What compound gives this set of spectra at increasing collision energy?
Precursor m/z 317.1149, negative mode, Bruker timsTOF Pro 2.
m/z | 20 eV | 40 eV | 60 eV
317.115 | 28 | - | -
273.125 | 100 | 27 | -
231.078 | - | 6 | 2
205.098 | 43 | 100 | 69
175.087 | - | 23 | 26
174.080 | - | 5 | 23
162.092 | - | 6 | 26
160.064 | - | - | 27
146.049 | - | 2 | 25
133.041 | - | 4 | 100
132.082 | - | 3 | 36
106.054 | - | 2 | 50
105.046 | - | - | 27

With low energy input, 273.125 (C15H17N2O3-) is the prominent product ion; with high energy input, 133.041 (C7H5N2O-) is.
Fragmented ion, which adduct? [M-H]-
Note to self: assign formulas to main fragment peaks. 273.125 C15H17N2O3-, 205.098 C11H13N2O2-, 175.087 C10H11N2O-, 174.080 C10H10N2O-, 162.092 C10H12NO-, 160.064 C9H8N2O-, 146.049 C8H6N2O-, 133.041 C7H5N2O-
Elemental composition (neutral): C16H18N2O5
In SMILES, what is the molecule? O=C(Nc1ccc(NC(=O)C2(C(=O)O)CC2)cc1)C1CCCO1
